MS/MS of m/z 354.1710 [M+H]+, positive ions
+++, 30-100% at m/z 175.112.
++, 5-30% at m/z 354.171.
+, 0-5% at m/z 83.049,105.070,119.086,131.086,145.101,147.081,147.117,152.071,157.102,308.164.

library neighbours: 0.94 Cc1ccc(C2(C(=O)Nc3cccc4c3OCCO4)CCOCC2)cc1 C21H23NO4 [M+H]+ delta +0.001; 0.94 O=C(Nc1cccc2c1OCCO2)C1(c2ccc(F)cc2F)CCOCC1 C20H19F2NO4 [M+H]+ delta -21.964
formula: C21H23NO4
fragments: 175.112 C12H15O+, 157.102 C12H13+, 145.101 C11H13+, 131.086 C10H11+, 105.070 C8H9+
smiles: Cc1ccc(C2(C(=O)Nc3cccc(CC(=O)O)c3)CCOCC2)cc1
instrument: Bruker timsTOF Pro 2
collision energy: 20 eV
ccs: 187.3
